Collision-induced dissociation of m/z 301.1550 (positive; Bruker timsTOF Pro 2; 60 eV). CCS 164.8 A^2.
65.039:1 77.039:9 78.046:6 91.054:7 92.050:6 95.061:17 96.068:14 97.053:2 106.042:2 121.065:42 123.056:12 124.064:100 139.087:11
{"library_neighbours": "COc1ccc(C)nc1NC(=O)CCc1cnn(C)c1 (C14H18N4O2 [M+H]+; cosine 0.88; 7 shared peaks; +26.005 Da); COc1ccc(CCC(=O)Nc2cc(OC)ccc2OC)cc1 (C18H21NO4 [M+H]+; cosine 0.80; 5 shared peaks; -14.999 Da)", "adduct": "[M+H]+", "neutral_mass": "300.1474", "candidate_formulas": "C8H22FN6O3P (+0.7 ppm), C17H20N2O3 (+1.1 ppm), C10H17FN8O2 (+6.2 ppm), C8H25N6O2PS (-6.7 ppm); 32 CHNOPSFCl formulas within 10 ppm", "formula": "C17H20N2O3", "fragments": "124.064 C6H8N2O+, 121.065 C8H9O+, 95.061 C5H7N2+", "smiles": "COc1ccc(CCC(=O)Nc2nc(C)ccc2OC)cc1"}
